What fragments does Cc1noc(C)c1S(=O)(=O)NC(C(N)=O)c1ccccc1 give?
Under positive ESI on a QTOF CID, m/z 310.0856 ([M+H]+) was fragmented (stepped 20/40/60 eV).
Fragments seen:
above 30% of base peak: 106.065 [C7H8N+]; 134.060 [C8H8NO+]
5-30%: 77.040; 79.055 [C6H7+]; 117.996 [C3H4NO2S+]; 160.007 [C5H6NO3S+]; 265.064 [C12H13N2O3S+]
below 5%: 77.038 [C6H5+]; 98.061 [C5H8NO+]; 104.049 [C7H6N+]; 117.999; 135.059; 172.076
